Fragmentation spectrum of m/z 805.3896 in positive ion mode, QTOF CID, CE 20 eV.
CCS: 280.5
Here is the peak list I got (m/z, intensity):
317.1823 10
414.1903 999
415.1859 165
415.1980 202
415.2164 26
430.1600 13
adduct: [2M+Na]+
formula: C22H25N5O2
fragments: 414.1903 C22H25N5NaO2+
